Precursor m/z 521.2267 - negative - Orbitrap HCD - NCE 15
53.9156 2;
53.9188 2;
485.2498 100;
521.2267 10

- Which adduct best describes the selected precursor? [M+Cl]-
- What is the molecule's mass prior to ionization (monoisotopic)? 486.2591
- Candidate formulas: C24H37ClF2N4O2 (0.0 ppm), C21H40F2N2O6S (-0.4 ppm), C17H34ClF3N10O (+3.1 ppm), C24H34N6O5 (-3.6 ppm), C32H38O2S (-4.0 ppm); 83 CHNOPSFCl formulas within 5 ppm
- Which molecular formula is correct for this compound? C24H34N6O5
- Can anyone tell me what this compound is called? Ac-Leu-Arg-AMC
- Structure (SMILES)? CC(=O)NC(CC(C)C)C(=O)NC(CCCN=C(N)N)C(=O)Nc1ccc2c(C)cc(=O)oc2c1
